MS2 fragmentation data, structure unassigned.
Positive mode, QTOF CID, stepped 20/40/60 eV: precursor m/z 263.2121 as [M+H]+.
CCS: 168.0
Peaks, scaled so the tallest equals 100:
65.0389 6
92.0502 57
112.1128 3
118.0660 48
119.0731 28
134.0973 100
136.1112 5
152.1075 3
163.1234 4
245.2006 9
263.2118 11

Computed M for [M+H]+: 263.2121 - 1.0073 = 262.2048
5 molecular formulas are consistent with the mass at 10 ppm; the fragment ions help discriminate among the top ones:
C16H26N2O +1.2 ppm, 100%
C13H27FN2O2 -3.2 ppm, 43%
C14H31O2P -5.1 ppm, 5%
C9H23FN8 +7.1 ppm, 15%
Formula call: C16H26N2O | +1.2 ppm | RDBE 5
Peak-by-peak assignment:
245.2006 C16H25N2+, loss of water (H2O)
163.1234 C10H15N2+, loss of C6H12O
136.1112 C9H14N+, loss of C7H13NO
134.0973 C9H12N+, loss of C7H15NO
119.0731 C8H9N+, loss of C8H18NO
118.0660 C8H8N+, loss of C8H19NO
112.1128 C7H14N+, loss of C9H13NO
92.0502 C6H6N+, loss of C10H21NO
65.0389 C5H5+, loss of C11H22N2O
Q: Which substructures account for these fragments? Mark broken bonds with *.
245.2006 *C1(CNC(CCC)c2cccnc2)CCCC1C
163.1234 *CNC(CCC)c1cccnc1
136.1112 *C(CCC)c1cccnc1
134.0973 *C(CCC)c1cccnc1
With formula C16H26N2O, the structure that explains the spectrum is CCCC(NCC1(O)CCCC1C)c1cccnc1.
Note: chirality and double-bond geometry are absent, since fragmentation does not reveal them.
